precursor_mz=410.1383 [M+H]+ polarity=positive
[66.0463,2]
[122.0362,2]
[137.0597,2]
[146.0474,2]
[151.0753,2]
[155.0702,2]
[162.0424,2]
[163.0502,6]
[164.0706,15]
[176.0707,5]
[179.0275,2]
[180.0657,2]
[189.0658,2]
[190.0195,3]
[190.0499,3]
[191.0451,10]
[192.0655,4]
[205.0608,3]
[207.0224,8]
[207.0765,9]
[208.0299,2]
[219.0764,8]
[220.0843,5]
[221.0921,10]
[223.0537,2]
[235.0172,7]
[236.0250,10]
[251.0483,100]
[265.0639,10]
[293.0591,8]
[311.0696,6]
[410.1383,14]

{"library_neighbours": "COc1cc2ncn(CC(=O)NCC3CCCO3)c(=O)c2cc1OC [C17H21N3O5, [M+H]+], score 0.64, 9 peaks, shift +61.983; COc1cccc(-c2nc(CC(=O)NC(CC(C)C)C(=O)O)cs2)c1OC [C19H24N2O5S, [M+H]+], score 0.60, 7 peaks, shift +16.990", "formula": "C18H23N3O6S", "smiles": "O=c1nc(CSCC(=O)NC(C(=O)O)C(C)C)[nH]c2cc(OC)c(OC)cc12", "instrument": "Orbitrap ID-X, MSn scans merged into one pseudo-MS2", "collision_energy": "merged NCE 20/30/40/60"}
